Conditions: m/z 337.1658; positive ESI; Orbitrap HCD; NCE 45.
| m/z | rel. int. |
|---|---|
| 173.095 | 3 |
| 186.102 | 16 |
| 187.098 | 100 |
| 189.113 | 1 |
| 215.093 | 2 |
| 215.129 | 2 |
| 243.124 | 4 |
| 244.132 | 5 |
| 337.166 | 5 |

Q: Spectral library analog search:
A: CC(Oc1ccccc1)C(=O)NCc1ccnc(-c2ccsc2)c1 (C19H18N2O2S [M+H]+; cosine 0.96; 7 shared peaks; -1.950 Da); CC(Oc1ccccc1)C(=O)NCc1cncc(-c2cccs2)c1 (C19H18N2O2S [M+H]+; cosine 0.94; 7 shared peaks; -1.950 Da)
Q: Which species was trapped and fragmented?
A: [M+H]+
Q: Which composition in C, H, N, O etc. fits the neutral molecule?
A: C19H20N4O2
Q: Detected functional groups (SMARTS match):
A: amide, benzene ring, pyridine, pyrazole
Q: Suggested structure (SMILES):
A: CC(Oc1ccccc1)C(=O)NCc1cc(-c2ccncc2)nn1C
